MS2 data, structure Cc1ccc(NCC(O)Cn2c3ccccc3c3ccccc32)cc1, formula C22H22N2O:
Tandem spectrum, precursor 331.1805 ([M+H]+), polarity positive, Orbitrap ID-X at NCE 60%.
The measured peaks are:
120.0806/28
131.0728/5
146.0965/3
180.0808/100
191.0730/6
204.0809/4
205.0889/4
206.0965/12
